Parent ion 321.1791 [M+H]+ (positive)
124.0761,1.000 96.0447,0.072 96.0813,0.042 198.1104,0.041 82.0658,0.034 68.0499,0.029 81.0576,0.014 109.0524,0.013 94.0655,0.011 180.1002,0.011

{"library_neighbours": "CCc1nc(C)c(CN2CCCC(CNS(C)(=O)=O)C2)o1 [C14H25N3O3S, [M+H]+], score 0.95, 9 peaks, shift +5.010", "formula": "C15H23F3N2O2", "groups": "alcohol, tertiary amine, piperidine, trifluoromethyl", "smiles": "CCc1nc(C)c(CN2CCC(C(C)(O)C(F)(F)F)CC2)o1", "name": "2-{1-[(2-ethyl-4-methyl-1,3-oxazol-5-yl)methyl]piperidin-4-yl}-1,1,1-trifluoropropan-2-ol", "instrument": "Bruker timsTOF Pro 2", "collision_energy": "60 eV", "ccs": "174.2"}
